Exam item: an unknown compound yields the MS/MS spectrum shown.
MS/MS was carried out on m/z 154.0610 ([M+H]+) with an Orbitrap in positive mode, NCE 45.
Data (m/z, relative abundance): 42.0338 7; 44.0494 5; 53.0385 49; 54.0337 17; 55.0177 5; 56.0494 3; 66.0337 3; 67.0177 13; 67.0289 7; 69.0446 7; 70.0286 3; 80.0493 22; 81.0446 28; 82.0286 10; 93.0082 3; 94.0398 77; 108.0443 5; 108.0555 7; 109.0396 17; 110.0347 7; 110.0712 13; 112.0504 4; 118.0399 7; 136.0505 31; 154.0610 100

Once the [M+H]+ adduct is accounted for, M = 154.0610 - 1.0073 = 153.0537 Da.
Unique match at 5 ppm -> C6H7N3O2 (-0.7 ppm, RDBE = 5)
Interpretation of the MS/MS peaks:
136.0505 C6H6N3O+, loss of water (H2O)
110.0712 C5H8N3+, loss of carbon dioxide (CO2)
109.0396 C5H5N2O+, loss of CH3NO
108.0555 C5H6N3+, loss of formic acid (or H2O + CO) (CH2O2)
94.0398 C4H4N3+, loss of C2H4O2
81.0446 C4H5N2+, loss of C2H3NO2
42.0338 C2H4N+, loss of C4H4N2O2
Structural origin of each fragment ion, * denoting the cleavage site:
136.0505 *C(=O)c1cnn2c1NCC2
110.0712 *c1cnn2c1NCC2
108.0555 *c1cnn2c1NCC2
ID: O=C(O)c1cnn2c1NCC2  FORMULA: C6H7N3O2
Closely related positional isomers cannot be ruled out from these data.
